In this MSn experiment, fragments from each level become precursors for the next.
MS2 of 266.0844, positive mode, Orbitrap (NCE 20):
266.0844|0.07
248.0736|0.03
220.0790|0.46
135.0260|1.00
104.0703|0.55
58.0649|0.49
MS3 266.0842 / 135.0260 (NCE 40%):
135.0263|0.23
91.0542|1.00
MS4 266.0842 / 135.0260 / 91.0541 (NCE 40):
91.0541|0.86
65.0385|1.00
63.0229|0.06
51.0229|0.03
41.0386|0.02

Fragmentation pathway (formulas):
C13H16NO3S+, minus C5H9NO3 gives C8H7S+, minus CS gives C7H7+
Ionized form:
[M+H]+
Predicted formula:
C13H15NO3S
SMILES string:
CC(C)(NC(=O)C1CSc2ccccc21)C(=O)O
